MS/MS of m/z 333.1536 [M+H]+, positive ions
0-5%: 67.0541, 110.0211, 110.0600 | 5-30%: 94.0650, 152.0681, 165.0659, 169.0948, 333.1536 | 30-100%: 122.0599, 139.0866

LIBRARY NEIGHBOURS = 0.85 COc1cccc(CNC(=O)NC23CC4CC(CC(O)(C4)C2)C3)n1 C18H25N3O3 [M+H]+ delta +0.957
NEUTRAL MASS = 332.1460
CANDIDATE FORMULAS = C14H19F3N4O2 (+0.9 ppm), C15H24O8 (-2.4 ppm), C11H26ClFN4O2S (+4.3 ppm), C10H26FN4O3PS (+4.8 ppm); 25 CHNOPSFCl formulas within 5 ppm
FORMULA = C14H19F3N4O2
FRAGMENTS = 169.0948 C6H12F3N2+, 139.0866 C7H11N2O+, 122.0599 C7H8NO+
SMILES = Cc1c[nH]c(=O)c(CNC(=O)NC2CCN(CC(F)(F)F)C2)c1
INSTRUMENT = Orbitrap ID-X
COLLISION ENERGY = NCE 15/20/30/60 merged
